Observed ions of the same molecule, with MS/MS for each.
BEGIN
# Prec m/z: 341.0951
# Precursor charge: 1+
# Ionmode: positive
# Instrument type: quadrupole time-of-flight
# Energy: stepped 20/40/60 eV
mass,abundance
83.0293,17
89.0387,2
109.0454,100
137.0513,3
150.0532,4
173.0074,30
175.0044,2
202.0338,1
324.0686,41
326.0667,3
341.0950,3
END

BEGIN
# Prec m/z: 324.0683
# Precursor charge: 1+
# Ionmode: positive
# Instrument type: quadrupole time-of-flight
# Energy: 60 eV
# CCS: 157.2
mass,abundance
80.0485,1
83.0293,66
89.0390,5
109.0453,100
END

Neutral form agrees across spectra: 340.0878 from 341.0951 as [M+H]+; 340.0876 from 324.0683 as [M+H-NH3]+.
Q: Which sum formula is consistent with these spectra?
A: C13H16F4N2O2S
Q: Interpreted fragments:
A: from the [M+H]+ precursor, 324.0686 C13H14F4NO2S+, 173.0074 C7H6FO2S+, 150.0532 C6H7F3N+
Q: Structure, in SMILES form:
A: Cc1cc(F)cc(S(=O)(=O)N2CC(N)CCC2C(F)(F)F)c1
